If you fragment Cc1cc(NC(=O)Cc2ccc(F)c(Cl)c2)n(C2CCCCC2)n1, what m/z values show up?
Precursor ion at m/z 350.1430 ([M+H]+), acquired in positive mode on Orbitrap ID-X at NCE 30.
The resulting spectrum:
over 30%: m/z 250.054 268.065
5 to 30%: m/z 98.071 143.006
